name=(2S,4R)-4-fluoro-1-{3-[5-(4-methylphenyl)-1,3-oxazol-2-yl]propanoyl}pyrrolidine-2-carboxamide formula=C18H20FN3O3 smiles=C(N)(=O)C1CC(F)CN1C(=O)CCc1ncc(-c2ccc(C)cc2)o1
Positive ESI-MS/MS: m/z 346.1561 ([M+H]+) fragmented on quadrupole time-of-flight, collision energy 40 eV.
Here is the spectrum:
tall: [117.071 / 172.076 [C8H11FNO2+] / 214.087]
short: [115.055 [C6H8FO+] / 131.086 / 186.092]
